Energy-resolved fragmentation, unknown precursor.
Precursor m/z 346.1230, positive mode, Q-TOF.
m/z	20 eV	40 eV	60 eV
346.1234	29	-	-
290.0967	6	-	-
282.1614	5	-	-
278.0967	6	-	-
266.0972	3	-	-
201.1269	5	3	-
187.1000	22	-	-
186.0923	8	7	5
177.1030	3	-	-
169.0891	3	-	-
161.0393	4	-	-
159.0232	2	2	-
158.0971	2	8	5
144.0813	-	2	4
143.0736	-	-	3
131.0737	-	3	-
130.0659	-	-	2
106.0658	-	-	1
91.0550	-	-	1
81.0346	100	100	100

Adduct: [M+H]+
Fragments: 187.1000 C12H13NO+; 81.0346 C5H5O+
Formula: C17H19N3O3S
Smiles: Cc1ccc(N(Cc2ccco2)S(=O)(=O)c2cn(C)c(C)n2)cc1
